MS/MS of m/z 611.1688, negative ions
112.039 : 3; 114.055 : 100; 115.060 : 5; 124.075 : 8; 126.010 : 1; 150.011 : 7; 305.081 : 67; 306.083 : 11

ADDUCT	[2M-H]-
FORMULA	C14H15ClN4O2
FRAGMENTS	305.081 C14H14ClN4O2-, 114.055 C5H8NO2-
GROUPS	carboxylic acid, tertiary amine, benzene ring, pyrrolidine, aryl chloride
SMILES	O=C(O)C1CCCN1Cc1cn(-c2ccc(Cl)cc2)nn1
NAME	(2R)-1-{[1-(4-chlorophenyl)-1H-1,2,3-triazol-4-yl]methyl}pyrrolidine-2-carboxylic acid
INSTRUMENT	Bruker timsTOF Pro 2
COLLISION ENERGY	40 eV
CCS	231.1
